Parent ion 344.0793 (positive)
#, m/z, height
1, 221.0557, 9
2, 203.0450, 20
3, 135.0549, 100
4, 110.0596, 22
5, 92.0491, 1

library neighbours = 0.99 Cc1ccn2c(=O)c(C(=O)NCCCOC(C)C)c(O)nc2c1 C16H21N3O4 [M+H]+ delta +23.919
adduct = [M+H]+
formula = C17H14ClN3O3
smiles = Cc1ccn2c(=O)c(C(=O)NCc3ccccc3Cl)c(O)nc2c1
instrument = Orbitrap ID-X
collision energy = NCE 60
